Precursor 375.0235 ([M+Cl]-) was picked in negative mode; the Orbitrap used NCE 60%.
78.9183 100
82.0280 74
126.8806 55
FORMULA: C13H17BrN4O2
FRAGMENTS: 82.0280 C2H2N4-, 78.9183 Br-
RDBE: 7
GROUPS: benzene ring; aryl bromide
SMILES: CCOc1cc(CNc2ncn[nH]2)cc(Br)c1OCC
